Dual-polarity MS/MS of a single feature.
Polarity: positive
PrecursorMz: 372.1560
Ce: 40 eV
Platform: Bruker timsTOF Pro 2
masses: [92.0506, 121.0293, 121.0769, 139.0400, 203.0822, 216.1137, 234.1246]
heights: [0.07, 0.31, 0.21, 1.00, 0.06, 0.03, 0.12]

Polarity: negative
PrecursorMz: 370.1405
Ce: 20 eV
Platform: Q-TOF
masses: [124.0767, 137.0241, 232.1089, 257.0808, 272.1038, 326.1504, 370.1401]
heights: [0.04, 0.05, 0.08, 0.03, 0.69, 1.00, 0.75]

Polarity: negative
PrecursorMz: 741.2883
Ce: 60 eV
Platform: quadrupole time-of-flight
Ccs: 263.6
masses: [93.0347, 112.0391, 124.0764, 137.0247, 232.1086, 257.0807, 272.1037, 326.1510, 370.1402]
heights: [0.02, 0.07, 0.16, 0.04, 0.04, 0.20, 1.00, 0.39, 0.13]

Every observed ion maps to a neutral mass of 371.1487 from 372.1560 as [M+H]+; 371.1478 from 370.1405 as [M-H]-; 371.1478 from 741.2883 as [2M-H]-.
Formula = C19H21N3O5
Fragments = from the [2M-H]- precursor, 370.1402 C19H20N3O5-; 326.1510 C18H20N3O3-; 137.0247 C7H5O3-; 124.0764 C7H10NO-; 112.0391 C5H6NO2-
Smiles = OC(=O)c1cc(CN(C)C(=O)C2CC(=O)N(Cc3ccccn3)C2)oc1C
